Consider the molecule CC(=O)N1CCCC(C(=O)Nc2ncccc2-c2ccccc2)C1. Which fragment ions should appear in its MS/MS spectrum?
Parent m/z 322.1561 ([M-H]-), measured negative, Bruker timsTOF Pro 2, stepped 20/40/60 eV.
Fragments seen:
m/z (Th) | Rel. Int. | assignment
----- | ----- | -----
116.050 | 2 | 
167.061 | 14 | C11H7N2-
169.077 | 100 | C11H9N2-
280.146 | 64 | C17H18N3O-
322.156 | 86 | C19H20N3O2-
Collision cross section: 179.1
